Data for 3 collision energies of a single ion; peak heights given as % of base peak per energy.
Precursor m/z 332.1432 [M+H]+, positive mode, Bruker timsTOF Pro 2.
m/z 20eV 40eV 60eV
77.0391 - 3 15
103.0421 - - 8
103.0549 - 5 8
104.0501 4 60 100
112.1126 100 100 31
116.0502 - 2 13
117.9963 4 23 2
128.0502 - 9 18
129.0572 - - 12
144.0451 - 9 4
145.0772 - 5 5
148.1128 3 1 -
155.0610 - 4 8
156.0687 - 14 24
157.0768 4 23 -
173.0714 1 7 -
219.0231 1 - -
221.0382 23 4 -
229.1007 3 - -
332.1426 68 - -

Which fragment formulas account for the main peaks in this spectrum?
221.0382 C10H9N2O2S+, 157.0768 C10H9N2+, 156.0687 C10H8N2+, 117.9963 C3H4NO2S+, 112.1126 C7H14N+, 77.0391 C6H5+
Predicted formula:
C17H21N3O2S
Canonical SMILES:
CC1CCN(S(=O)(=O)c2cnc(-c3ccccc3)nc2)C(C)C1
